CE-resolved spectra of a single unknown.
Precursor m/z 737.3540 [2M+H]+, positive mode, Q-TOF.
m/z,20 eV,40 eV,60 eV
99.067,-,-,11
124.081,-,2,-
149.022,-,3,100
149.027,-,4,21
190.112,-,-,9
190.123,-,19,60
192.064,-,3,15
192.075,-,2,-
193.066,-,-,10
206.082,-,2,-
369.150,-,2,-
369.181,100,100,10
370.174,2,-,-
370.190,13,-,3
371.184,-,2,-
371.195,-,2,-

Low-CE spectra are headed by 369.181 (C21H25N2O4+); high-CE spectra are headed by 149.022 (C8H5O3+).
fragments	369.181 C21H25N2O4+, 192.064 C10H10NO3+, 190.123 C12H16NO+, 149.027 C11H3N+, 149.022 C8H5O3+
formula	C21H24N2O4
smiles	CN(CC1OCCN(C)C1c1ccccc1)C(=O)c1cccc(C(=O)O)c1
